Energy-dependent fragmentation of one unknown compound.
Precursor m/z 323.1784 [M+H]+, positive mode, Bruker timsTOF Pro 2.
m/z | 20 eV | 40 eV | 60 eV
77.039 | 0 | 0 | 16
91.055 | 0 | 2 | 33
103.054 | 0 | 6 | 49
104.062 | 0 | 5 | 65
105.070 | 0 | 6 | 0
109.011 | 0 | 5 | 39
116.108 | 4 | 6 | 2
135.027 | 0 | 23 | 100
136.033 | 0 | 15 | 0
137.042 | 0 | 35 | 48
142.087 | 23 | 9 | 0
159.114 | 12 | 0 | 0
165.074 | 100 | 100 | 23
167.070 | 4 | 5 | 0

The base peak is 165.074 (C10H13S+) when the collision energy is low and 135.027 (C8H7S+) when it is high.
FRAGMENTS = 165.074 C10H13S+, 159.114 C7H15N2O2+, 142.087 C7H12NO2+, 137.042 C8H9S+, 136.033 C8H8S+, 135.027 C8H7S+, 109.011 C6H5S+, 104.062 C8H8+
FORMULA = C17H26N2O2S
SMILES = C(O)C1CCN(C(=O)NC(C)c2ccc(SCC)cc2)CC1
